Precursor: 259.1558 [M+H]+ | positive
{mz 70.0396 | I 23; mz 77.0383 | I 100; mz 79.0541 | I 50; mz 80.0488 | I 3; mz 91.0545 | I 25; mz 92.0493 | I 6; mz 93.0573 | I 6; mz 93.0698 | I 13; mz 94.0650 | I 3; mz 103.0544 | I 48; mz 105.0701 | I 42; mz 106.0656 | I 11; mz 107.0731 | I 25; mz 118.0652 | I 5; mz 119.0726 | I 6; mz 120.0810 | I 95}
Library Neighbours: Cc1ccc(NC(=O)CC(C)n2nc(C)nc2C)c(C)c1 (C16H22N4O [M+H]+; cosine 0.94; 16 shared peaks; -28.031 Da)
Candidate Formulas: C6H20ClFN8 (+0.7 ppm), C14H18N4O (+1.8 ppm), C13H23ClN2O (-5.3 ppm), C9H18F4N4 (+6.8 ppm), C7H15FN10 (+7.8 ppm); 10 CHNOPSFCl formulas within 10 ppm
Formula: C14H18N4O
Fragments: 120.0810 C8H10N+, 107.0731 C7H9N+, 105.0701 C8H9+, 103.0544 C8H7+, 93.0698 C7H9+, 91.0545 C7H7+, 77.0383 C6H5+, 70.0396 C2H4N3+
Smiles: Cc1ccc(NC(=O)CC(C)n2cncn2)c(C)c1
Instrument: Bruker timsTOF Pro 2
Collision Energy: 60 eV
Ccs: 167.2
